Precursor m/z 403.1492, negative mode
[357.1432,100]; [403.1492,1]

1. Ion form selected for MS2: [M+HCOO]-
2. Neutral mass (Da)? 358.1504
3. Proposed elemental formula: C17H21F3N2O3
4. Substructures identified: amide, alcohol, benzene ring, trifluoromethyl
5. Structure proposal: CC(=O)Nc1cc(C(=O)NC2CCC(CO)CC2)cc(C(F)(F)F)c1
6. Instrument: Orbitrap ID-X
7. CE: NCE 15
